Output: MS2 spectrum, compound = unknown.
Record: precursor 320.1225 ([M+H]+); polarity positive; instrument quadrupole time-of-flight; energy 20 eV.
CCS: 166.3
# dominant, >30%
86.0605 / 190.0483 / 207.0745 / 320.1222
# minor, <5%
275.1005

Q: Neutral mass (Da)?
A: 319.1144
Q: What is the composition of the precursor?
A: C13H17F3N3O3+
Q: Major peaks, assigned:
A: 275.1005 C12H14F3N2O2+, 207.0745 C8H10F3N2O+, 190.0483 C8H7F3NO+, 86.0605 C4H8NO+
Q: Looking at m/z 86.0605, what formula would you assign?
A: C4H8NO+
Q: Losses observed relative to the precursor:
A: CH3NO (formamide (or NH3 + CO)) to 275.1005
Q: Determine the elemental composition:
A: C13H16F3N3O3
Q: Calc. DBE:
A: 6
Q: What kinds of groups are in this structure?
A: amide, secondary amine, pyridine, morpholine, trifluoromethyl
Q: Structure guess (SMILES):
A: O=C(NCc1cccnc1OCC(F)(F)F)C1COCCN1
